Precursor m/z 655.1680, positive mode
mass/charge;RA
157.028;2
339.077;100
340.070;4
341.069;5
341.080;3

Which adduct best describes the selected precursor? [2M+Na]+. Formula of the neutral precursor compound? C16H16N2O3S. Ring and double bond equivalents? 10. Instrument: Bruker timsTOF Pro 2. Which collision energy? stepped 20/40/60 eV. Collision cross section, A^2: 242.0.
